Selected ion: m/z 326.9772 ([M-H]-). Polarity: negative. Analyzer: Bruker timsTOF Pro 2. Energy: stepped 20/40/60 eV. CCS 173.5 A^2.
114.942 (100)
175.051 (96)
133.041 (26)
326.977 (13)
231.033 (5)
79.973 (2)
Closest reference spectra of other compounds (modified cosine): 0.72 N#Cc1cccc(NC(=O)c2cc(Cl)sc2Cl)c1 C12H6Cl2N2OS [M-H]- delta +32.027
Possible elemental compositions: C13H10Cl2N2O2S (+1.4 ppm), C9ClF3N8O (+2.8 ppm), C10H8Cl2F2N2O4 (+4.7 ppm), C13H5N4O3PS (+7.6 ppm), C13H7Cl2FN2O3 (+8.2 ppm); 104 CHNOPSFCl formulas within 10 ppm
Give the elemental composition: C13H10Cl2N2O2S
Can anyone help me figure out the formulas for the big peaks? 175.051 C9H7N2O2-; 133.041 C7H5N2O-; 114.942 C4ClS-
Identity: 2,5-dichloro-N-(3-acetamidophenyl)thiophene-3-carboxamide
Propose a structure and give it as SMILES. CC(=O)Nc1cccc(NC(=O)c2cc(Cl)sc2Cl)c1
